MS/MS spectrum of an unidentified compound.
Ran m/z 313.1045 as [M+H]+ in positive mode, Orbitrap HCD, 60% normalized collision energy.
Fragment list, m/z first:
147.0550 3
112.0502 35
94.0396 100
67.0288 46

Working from [M+H]+: M = 313.1045 - 1.0073 = 312.0972 Da.
Entry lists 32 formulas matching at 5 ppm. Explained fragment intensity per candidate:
C14H12N6O3 +0.4 ppm, 100%
C9H13ClN10O +3.2 ppm, 100%
C11H13FN6O4 -3.2 ppm, 100%
C9H12F4N6O2 +4.6 ppm, 98%
C12H17N4O4P -4.9 ppm, 100%
Rather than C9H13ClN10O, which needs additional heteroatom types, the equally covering C14H12N6O3 is selected (+0.4 ppm, RDBE 12).
Working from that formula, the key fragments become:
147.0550 C8H7N2O+, loss of C6H6N4O2
94.0396 C4H4N3+, loss of C10H9N3O3
Substructures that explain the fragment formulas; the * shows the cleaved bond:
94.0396 *c1nccnc1N
Everything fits Nc1nccnc1C(=O)Nc1cccc(N2C(=O)CNC2=O)c1, a C14H12N6O3 molecule.
Be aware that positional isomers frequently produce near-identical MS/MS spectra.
